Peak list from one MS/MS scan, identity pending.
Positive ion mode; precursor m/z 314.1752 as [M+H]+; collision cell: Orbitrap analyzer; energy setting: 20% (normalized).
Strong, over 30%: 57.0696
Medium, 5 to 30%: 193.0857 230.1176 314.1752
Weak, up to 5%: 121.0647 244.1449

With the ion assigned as [M+H]+, the free molecule has mass 314.1752 - 1.0073 = 313.1679.
14 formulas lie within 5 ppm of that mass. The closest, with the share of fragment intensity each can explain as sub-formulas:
C10H25FN5O3P +0.1 ppm, 98%
C19H23NO3 +0.4 ppm, 100%
C11H25ClFN5O2 -0.5 ppm, 96%
C9H21F2N7O3 +1.7 ppm, 98%
C12H29ClN3O2P -2.1 ppm, 96%
On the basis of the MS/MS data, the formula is C19H23NO3 (+0.4 ppm; 9 rings and double bonds).
How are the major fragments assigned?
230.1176 C14H16NO2+, loss of C5H8O
57.0696 C4H9+, loss of C15H15NO3; butyl cation
Annotated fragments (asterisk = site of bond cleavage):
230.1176 *Nc1ccccc1OCCOc1ccccc1
57.0696 *C(C)(C)C
All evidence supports C19H23NO3 with the connectivity CC(C)(C)C(=O)Nc1ccccc1OCCOc1ccccc1.
